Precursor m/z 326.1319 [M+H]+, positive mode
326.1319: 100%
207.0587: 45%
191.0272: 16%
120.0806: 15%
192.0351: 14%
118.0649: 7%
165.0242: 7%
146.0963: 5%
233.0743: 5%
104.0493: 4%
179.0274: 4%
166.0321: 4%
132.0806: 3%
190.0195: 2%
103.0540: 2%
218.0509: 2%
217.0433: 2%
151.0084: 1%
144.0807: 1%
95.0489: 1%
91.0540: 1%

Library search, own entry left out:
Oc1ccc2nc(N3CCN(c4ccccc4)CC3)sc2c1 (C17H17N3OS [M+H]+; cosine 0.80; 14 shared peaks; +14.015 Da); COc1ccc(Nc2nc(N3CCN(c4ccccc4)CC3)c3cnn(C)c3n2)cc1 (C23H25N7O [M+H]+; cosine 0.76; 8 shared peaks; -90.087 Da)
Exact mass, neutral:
325.1249
What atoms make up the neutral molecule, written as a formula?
C18H19N3OS
Looking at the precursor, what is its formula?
C18H20N3OS+
Determine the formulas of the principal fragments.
207.0587 C10H11N2OS+, 191.0272 C9H7N2OS+, 120.0806 C8H10N+
Structure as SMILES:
COc1cccc2sc(N3CCN(c4ccccc4)CC3)nc12
Instrument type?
Orbitrap ID-X
Which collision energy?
NCE 20/45/60 merged
